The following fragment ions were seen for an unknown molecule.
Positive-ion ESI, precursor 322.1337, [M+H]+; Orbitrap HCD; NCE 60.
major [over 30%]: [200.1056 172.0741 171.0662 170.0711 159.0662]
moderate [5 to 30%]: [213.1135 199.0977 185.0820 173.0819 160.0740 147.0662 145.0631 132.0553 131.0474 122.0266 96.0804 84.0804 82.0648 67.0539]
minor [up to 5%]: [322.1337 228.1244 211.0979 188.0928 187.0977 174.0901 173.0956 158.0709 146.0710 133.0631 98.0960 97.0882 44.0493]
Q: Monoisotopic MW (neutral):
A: 321.1259
Q: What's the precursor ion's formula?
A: C14H20N5O2S+
Q: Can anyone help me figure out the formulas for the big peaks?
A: 200.1056 C11H12N4+; 172.0741 C9H8N4+; 171.0662 C9H7N4+; 170.0711 C10H8N3+; 160.0740 C8H8N4+; 159.0662 C8H7N4+; 131.0474 C7H5N3+; 84.0804 C5H10N+
Q: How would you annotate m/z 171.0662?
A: C9H7N4+
Q: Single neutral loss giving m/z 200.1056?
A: C3H8NO2S
Q: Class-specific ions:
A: 84.0804 = tetrahydropyridinium (piperidine type)
Q: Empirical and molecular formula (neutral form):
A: C14H19N5O2S
Q: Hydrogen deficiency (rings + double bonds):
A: 8
Q: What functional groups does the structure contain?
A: sulfonamide; pyridine; piperidine; pyrimidine
Q: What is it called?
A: N-methyl-N-(1-{pyrido[3,4-d]pyrimidin-4-yl}piperidin-3-yl)methanesulfonamide
Q: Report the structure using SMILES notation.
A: CN(C1CCCN(c2ncnc3cnccc23)C1)S(C)(=O)=O
